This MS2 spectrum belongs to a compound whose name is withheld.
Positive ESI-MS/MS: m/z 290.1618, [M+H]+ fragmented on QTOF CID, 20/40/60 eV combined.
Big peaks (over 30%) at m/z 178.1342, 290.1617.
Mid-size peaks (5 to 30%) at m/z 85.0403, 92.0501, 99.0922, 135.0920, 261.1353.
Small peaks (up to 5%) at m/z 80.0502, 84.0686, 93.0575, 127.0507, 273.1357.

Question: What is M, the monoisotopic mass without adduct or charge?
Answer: 289.1539
Question: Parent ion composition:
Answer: C14H20N5O2+
Question: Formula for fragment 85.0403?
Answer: C3H5N2O+
Question: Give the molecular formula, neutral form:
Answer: C14H19N5O2
Question: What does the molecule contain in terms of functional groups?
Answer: amide; tertiary amine; urea; pyridine; piperazine
Question: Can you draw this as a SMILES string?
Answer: O=C1NCC(C(=O)N2CCN(Cc3ccccn3)CC2)N1
